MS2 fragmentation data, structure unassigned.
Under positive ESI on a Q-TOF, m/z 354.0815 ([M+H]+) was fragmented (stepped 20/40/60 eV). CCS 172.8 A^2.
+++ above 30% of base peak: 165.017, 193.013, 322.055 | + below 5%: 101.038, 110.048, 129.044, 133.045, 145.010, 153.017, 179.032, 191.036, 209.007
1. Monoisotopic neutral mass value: 353.0733
2. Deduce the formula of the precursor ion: C16H17FNO5S+
3. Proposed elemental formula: C16H16FNO5S
4. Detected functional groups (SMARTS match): carboxylic acid; amide; methoxy; benzene ring; morpholine; thiophene; aryl fluoride
5. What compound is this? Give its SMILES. COCc1c(C(=O)N2CCOCC2C(=O)O)sc2cccc(F)c12
